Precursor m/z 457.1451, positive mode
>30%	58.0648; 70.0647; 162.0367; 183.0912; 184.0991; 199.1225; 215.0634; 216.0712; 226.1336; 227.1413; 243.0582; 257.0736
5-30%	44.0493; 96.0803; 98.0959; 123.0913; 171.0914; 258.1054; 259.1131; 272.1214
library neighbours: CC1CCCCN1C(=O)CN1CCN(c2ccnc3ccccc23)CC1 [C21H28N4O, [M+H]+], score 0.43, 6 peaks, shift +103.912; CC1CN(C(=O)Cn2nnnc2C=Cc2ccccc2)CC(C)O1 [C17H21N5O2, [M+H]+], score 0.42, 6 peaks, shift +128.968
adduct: [M+H]+
formula: C23H25ClN4O2S
fragments: 257.0736 C14H13N2OS+, 226.1336 C14H16N3+, 216.0712 C12H12N2S+, 215.0634 C12H11N2S+, 70.0647 C4H8N+
smiles: COc1ccc(NC(=O)CSC2=NC3(CCN(C)CC3)N=C2c2ccccc2)cc1Cl
instrument: Orbitrap ID-X
collision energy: NCE 45%
